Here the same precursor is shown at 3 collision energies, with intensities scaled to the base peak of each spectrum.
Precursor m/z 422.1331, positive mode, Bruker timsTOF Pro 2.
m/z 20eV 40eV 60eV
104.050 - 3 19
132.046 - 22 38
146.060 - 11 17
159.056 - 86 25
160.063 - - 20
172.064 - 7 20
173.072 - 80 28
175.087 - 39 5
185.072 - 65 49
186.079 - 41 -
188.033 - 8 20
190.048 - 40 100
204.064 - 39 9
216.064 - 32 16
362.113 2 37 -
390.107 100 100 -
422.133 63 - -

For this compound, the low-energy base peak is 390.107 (C19H15F3N3O3+) and the high-energy base peak is 190.048 (C8H7F3NO+).
{"adduct": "[M+H]+", "fragments": "390.107 C19H15F3N3O3+; 362.113 C20H16N3O4+; 216.064 C10H9F3NO+; 204.064 C9H9F3NO+; 190.048 C8H7F3NO+; 188.033 C8H5F3NO+; 186.079 C11H10N2O+; 185.072 C11H9N2O+", "formula": "C20H18F3N3O4", "smiles": "c1(N2CCC(Nc3ccc4oc(COC)nc4c3)C2=O)cccc(OC(F)(F)F)c1"}
